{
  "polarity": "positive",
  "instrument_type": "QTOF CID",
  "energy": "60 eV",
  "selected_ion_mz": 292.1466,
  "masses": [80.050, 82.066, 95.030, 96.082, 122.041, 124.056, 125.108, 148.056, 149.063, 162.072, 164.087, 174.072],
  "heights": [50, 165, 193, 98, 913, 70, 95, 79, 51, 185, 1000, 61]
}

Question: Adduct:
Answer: [M+H]+
Question: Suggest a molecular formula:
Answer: C15H18FN3O2
Question: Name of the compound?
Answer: 4-[1-(2-fluorophenyl)-2-oxopiperidin-3-yl]piperazin-2-one
Question: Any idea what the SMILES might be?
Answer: O=C1CN(C2CCCN(c3ccccc3F)C2=O)CCN1
